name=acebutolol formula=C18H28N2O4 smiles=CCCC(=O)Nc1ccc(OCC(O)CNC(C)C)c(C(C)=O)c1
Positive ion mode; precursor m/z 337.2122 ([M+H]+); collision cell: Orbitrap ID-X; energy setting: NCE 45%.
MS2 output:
dominant [30-100%] | 116.1068 [C6H14NO+]	56.0493 [C3H6N+]	72.0805 [C4H10N+]	74.0598 [C3H8NO+]	98.0962 [C6H12N+]
intermediate [5-30%] | 218.1178 [C13H16NO2+]	148.0757 [C9H10NO+]
minor [0-5%] | 180.1021 [C10H14NO2+]
